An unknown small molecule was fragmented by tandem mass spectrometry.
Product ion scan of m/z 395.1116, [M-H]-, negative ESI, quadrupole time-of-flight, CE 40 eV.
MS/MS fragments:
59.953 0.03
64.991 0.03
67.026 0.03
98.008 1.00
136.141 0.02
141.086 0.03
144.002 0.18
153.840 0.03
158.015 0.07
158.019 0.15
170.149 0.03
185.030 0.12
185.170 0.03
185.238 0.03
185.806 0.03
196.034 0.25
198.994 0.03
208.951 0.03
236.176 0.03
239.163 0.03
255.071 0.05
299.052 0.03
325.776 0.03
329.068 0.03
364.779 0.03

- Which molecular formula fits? C18H22ClFN4OS
- List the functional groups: aniline nitrogen, urea, benzene ring, pyrrolidine, thiazole, aryl fluoride, aryl chloride
- Canonical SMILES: c1(Cl)ccc(N2CCC(NC(=O)NC(C)(C)c3ncc(C)s3)C2)cc1F
